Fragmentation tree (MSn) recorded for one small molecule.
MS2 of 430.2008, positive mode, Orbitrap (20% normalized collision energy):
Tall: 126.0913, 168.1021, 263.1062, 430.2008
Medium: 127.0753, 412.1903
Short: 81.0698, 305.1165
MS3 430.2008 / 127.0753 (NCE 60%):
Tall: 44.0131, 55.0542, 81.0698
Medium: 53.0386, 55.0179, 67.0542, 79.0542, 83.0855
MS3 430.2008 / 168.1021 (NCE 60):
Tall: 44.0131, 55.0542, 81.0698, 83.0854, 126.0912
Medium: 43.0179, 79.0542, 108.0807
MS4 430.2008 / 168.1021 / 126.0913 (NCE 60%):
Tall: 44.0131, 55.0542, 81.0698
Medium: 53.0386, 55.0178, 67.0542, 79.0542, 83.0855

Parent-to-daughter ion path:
C22H29ClN5O2+, minus C13H15ClN4 gives C9H14NO2+, minus C2H2O gives C7H12NO+
- Adduct: [M+H]+
- Based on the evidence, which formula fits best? C22H28ClN5O2
- Output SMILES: CC(=O)NC1CCCC(C(=O)Nc2cc(-c3cnn4c3CC(C)(C)C4)c(Cl)cn2)C1
